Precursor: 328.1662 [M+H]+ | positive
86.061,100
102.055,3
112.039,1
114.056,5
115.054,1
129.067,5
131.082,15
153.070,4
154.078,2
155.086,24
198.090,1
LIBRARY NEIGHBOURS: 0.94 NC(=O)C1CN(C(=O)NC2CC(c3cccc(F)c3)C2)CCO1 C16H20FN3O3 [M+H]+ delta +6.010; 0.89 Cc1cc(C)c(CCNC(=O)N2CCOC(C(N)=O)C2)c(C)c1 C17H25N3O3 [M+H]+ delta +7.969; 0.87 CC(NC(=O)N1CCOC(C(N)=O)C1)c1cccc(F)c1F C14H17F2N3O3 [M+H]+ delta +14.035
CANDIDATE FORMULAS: C11H27ClN5O2P (-0.5 ppm), C18H21N3O3 (+1.9 ppm), C16H18FN7 (-5.6 ppm); 36 CHNOPSFCl formulas within 10 ppm
FORMULA: C18H21N3O3
PRECURSOR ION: C18H22N3O3+
SMILES: NC(=O)C1CN(C(=O)NCCc2cccc3ccccc23)CCO1
INSTRUMENT: Bruker timsTOF Pro 2
COLLISION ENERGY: 40 eV
CCS: 168.7
